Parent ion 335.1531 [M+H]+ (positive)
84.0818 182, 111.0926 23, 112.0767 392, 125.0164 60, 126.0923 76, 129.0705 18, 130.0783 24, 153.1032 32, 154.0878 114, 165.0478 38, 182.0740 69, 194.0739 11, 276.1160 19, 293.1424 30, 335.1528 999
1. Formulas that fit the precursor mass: C18H23ClN2O2 (+3.0 ppm), C15H24ClF5 (-8.5 ppm), C19H26OS2 (+9.9 ppm); 54 CHNOPSFCl formulas within 10 ppm
2. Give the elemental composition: C18H23ClN2O2
3. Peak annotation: 182.0740 C10H13ClN+, 165.0478 C10H10Cl+, 154.0878 C8H12NO2+, 153.1032 C8H13N2O+, 126.0923 C7H12NO+, 125.0164 C7H6Cl+, 112.0767 C6H10NO+, 84.0818 C5H10N+
4. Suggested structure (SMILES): CC(=O)N1CCCC(C(=O)N2CC(Cc3ccccc3Cl)C2)C1
5. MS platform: Bruker timsTOF Pro 2
6. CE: 20/40/60 eV combined
7. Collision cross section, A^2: 178.6
